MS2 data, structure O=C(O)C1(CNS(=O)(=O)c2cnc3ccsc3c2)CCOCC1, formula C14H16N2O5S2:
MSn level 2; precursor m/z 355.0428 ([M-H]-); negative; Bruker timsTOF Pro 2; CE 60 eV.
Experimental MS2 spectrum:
149.018 100
212.980 26 C7H5N2O2S2-
77.966 12 NO2S-
150.002 9
79.982 5 H2NO2S-
134.007 4 C7H4NS-
148.011 3
CCS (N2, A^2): 176.8
